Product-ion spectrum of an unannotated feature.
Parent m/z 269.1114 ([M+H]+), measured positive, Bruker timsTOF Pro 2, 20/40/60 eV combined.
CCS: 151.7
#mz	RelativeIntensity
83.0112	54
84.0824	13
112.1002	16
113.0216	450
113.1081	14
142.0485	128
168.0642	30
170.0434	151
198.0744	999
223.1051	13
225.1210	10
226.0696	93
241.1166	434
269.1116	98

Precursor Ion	C10H16F3N2O3+
Fragments	241.1166 C9H16F3N2O2+; 198.0744 C7H11F3NO2+; 113.0216 C3H4F3O+
Formula	C10H15F3N2O3
Groups	amide; lactam; trifluoromethyl
Smiles	CC1C(=O)NCCCN1C(=O)COCC(F)(F)F
